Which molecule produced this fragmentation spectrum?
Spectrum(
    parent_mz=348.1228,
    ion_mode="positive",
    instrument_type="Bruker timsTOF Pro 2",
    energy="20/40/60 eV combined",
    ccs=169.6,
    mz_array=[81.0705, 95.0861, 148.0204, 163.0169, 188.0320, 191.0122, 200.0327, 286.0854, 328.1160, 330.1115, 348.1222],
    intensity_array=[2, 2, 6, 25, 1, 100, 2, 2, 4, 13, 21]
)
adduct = [M+H]+
formula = C16H17F4NO3
smiles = O=C(O)CC1CCCN(C(=O)c2ccc(F)cc2C(F)(F)F)CC1
